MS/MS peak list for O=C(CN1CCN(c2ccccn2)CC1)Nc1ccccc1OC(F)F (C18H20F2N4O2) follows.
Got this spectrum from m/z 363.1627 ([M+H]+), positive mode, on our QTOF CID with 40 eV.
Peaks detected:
78.034; 5 [C5H4N+] | 82.065; 3 [C5H8N+] | 95.061; 4 | 119.061; 5 | 121.076; 100 [C7H9N2+]
145.077; 3 | 147.092; 49 | 176.119; 15
